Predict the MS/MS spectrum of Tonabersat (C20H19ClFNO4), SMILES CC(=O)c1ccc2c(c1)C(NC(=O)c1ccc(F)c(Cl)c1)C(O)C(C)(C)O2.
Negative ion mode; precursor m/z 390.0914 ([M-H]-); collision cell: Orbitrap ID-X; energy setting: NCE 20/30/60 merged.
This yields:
390.090 100
318.033 87
332.048 51
160.040 37
372.079 29
135.045 29
41.998 21
354.069 18
171.997 16
282.056 16
162.056 13
211.032 9
